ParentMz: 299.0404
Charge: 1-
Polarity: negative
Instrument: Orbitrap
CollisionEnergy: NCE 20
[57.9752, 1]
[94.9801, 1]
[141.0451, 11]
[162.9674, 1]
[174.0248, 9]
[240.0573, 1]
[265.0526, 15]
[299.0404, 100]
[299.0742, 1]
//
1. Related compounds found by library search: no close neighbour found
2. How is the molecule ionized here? [M-H]-
3. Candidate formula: C16H13ClN2S
4. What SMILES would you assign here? NC(=S)c1cn(Cc2ccc(Cl)cc2)c2ccccc12
